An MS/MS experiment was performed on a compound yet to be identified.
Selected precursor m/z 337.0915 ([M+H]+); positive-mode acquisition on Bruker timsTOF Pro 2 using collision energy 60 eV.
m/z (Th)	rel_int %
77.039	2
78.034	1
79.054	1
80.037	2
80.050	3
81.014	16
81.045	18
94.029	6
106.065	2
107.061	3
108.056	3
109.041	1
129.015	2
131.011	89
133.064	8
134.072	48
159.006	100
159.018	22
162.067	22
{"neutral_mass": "336.0834", "fragments": "159.006 C7H2F3O+, 131.011 C6H2F3+, 81.045 C4H5N2+", "diagnostic_ions": "77.039 = phenyl", "formula": "C15H11F3N4O2", "name": "2,3,6-trifluoro-N-{2-[5-(furan-2-yl)-4H-1,2,4-triazol-3-yl]ethyl}benzamide", "smiles": "n1nc(-c2ccco2)[nH]c1CCNC(=O)c1c(F)ccc(F)c1F"}
